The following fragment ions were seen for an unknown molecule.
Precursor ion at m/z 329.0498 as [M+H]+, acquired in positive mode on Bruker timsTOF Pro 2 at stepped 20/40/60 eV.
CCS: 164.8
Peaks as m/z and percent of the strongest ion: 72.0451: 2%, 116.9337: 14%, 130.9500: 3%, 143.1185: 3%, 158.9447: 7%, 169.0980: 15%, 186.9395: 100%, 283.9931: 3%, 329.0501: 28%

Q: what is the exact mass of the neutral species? 328.0423
List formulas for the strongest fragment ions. 283.9931 C11H11BrNO3+; 186.9395 C6H4BrO2+; 169.0980 C8H13N2O2+; 158.9447 C5H4BrO+; 130.9500 C4H4Br+; 116.9337 C3H2Br+
What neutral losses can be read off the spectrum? C2H7N (dimethylamine or ethylamine) to 283.9931
Which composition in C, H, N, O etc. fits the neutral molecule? C13H17BrN2O3
Write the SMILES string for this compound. Cc1oc(Br)cc1C(=O)N1CCC(C(=O)N(C)C)C1
